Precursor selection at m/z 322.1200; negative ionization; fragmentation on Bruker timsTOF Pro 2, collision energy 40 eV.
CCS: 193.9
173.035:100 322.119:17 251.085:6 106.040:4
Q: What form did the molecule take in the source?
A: [M-H]-
Q: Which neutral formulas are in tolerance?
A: C18H17N3O3 (+0.9 ppm), C12H19F2N3O5 (-6.2 ppm), C13H23F2N3S2 (-8.9 ppm); 44 CHNOPSFCl formulas within 10 ppm
Q: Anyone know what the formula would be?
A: C18H17N3O3
Q: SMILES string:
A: CC(=O)NCc1ccc(C(=O)Nc2ccc3c(c2)C(=O)NC3)cc1
